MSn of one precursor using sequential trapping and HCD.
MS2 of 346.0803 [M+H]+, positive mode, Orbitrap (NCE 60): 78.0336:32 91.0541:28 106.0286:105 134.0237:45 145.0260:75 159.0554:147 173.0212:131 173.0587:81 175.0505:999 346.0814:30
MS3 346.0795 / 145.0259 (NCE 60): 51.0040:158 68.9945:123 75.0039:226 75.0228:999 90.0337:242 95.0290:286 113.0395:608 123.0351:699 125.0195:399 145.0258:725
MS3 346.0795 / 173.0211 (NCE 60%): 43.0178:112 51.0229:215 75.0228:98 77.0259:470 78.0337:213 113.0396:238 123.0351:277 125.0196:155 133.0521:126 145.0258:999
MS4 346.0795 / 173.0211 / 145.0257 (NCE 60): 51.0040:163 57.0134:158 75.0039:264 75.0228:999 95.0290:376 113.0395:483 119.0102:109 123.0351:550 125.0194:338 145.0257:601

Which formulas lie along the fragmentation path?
C17H11F3N3O2+, minus C10H7N3O2 gives C7H4F3+
Q: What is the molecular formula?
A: C17H10F3N3O2
Q: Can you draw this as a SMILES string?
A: Cc1nc2cc(-c3noc(-c4ccccc4C(F)(F)F)n3)ccc2o1
